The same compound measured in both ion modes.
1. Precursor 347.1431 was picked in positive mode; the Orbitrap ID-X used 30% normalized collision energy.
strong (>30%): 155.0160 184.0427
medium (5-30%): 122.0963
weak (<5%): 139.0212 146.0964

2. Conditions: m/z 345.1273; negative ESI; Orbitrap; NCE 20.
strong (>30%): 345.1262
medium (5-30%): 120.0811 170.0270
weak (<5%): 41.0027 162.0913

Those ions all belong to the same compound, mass 346.1358 from 347.1431 as [M+H]+, 346.1346 from 345.1273 as [M-H]-.
What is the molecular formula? C18H22N2O3S. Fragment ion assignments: from the [M-H]- precursor, 170.0270 C7H8NO2S-, 162.0913 C10H12NO-, 120.0811 C8H10N-. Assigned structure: Cc1ccc(S(=O)(=O)NCCC(=O)Nc2c(C)cccc2C)cc1.
